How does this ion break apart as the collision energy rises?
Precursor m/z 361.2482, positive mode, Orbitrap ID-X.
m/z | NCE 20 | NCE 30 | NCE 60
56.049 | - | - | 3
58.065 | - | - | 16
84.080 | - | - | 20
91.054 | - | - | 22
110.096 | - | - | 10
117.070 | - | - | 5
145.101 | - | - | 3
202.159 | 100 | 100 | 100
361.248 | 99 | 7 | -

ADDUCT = [M+H]+
FRAGMENTS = 202.159 C14H20N+; 110.096 C7H12N+; 91.054 C7H7+; 84.080 C5H10N+; 58.065 C3H8N+
FORMULA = C21H32N2O3
SMILES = CCC(C)C(NC(=O)C(C)N1CCC(Cc2ccccc2)CC1)C(=O)O
